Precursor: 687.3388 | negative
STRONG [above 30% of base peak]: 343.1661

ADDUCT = [2M-H]-
FORMULA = C19H24N2O4
INSTRUMENT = Bruker timsTOF Pro 2
COLLISION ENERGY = 20 eV
CCS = 260.4
